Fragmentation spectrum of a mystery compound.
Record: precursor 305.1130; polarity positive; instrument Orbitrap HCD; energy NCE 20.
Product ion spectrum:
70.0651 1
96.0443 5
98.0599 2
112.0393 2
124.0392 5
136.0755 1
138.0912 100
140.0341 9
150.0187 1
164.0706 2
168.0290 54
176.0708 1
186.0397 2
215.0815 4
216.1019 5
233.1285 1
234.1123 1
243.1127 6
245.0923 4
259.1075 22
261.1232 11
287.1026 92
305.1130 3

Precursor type [M+H]+; M(neutral) = 305.1130 - 1.0073 = 304.1057 Da.
We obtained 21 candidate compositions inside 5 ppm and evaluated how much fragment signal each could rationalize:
C13H18F2N2O2S +0.1 ppm, 95%
C15H16N2O5 -0.7 ppm, 100%
C7H18ClFN6O4 -1.6 ppm, 76%
C9H17N6O4P +2.7 ppm, 59%
Assigning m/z 243.1127 as C14H15N2O2+ works for C15H16N2O5; the same peak has no subformula in C13H18F2N2O2S.
Note: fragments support C15H16N2O5 best. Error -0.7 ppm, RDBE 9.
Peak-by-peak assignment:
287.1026 C15H15N2O4+, loss of water (H2O)
261.1232 C14H17N2O3+, loss of carbon dioxide (CO2)
259.1075 C14H15N2O3+, loss of formic acid (or H2O + CO) (CH2O2)
243.1127 C14H15N2O2+, loss of CH2O3
168.0290 C7H6NO4+, loss of C8H11NO
140.0341 C6H6NO3+, loss of C9H11NO2
138.0912 C8H12NO+, loss of C7H5NO4
124.0392 C6H6NO2+, loss of C9H11NO3
96.0443 C5H6NO+, loss of C10H11NO4
Bond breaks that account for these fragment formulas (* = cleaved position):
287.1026 *C(=O)c1ncoc1CCC(=O)Nc1ccc(OCC)cc1
261.1232 *c1ncoc1CCC(=O)Nc1ccc(OCC)cc1
259.1075 *c1ncoc1CCC(=O)Nc1ccc(OCC)cc1
168.0290 *C(=O)CCc1ocnc1C(=O)O
What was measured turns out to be CCOc1ccc(NC(=O)CCc2ocnc2C(=O)O)cc1, i.e. C15H16N2O5.
